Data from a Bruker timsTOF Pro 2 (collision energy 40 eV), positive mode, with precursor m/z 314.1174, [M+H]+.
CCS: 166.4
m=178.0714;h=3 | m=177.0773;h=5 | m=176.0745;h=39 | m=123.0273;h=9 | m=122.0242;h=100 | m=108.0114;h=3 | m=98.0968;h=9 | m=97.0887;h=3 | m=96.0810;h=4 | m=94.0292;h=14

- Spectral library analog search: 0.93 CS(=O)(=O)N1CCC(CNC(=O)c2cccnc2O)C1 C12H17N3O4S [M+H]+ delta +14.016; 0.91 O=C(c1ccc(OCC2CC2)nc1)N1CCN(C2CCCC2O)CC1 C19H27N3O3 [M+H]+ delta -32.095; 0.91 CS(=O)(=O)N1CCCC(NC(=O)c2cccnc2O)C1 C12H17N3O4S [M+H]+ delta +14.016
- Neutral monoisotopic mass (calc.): 313.1096
- Provide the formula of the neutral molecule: C13H19N3O4S
- Key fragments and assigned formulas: 176.0745 C7H14NO2S+, 122.0242 C6H4NO2+, 108.0114 C2H6NO2S+, 98.0968 C6H12N+, 96.0810 C6H10N+, 94.0292 C5H4NO+
- Identify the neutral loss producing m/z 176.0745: C6H6N2O2
- Best-matching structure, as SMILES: CS(=O)(=O)N1CCC(CNC(=O)c2cccnc2O)CC1
